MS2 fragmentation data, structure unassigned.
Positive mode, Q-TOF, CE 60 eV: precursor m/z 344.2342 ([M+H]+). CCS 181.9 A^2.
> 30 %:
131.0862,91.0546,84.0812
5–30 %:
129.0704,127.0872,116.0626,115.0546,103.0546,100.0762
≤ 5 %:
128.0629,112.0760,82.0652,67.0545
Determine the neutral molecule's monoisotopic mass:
343.2260
Fragment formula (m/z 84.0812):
C5H10N+
Do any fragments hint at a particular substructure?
100.0762 = methylene-morpholinium, 91.0546 = benzyl/tropylium
MolecularFormula:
C20H29N3O2
Determine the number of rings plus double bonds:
8
Suggested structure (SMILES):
C1CCC(CN2CCOCC2)N1C(=O)NCC1CC1c1ccccc1
Assigned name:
2-[(morpholin-4-yl)methyl]-N-[(2-phenylcyclopropyl)methyl]pyrrolidine-1-carboxamide
